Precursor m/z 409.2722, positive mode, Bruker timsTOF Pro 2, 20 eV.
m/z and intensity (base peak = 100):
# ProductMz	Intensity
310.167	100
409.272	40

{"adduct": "[M+H]+", "formula": "C23H32N6O", "fragments": "310.167 C17H20N5O+", "smiles": "CC1CCN(C(CNc2cc(N3CCN(C)C(=O)C3)ncn2)c2ccccc2)CC1"}
